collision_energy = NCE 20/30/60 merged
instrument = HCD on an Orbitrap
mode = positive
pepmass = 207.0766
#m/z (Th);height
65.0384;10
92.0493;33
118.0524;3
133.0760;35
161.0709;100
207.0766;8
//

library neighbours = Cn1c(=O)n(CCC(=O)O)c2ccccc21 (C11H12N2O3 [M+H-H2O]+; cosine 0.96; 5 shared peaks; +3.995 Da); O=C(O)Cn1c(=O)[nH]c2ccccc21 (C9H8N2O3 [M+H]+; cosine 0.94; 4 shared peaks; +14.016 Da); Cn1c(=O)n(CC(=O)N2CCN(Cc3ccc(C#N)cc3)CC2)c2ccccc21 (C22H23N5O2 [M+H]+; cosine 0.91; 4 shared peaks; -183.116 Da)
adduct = [M+H]+
neutral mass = 206.0691
candidate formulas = C10H10N2O3 (+0.9 ppm), C8H12F2N2S (+1.9 ppm), C7H11FN2O4 (-4.7 ppm)
formula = C10H10N2O3
precursor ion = C10H11N2O3+
rdbe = 7
smiles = n1(CC(=O)O)c(=O)n(C)c2ccccc21
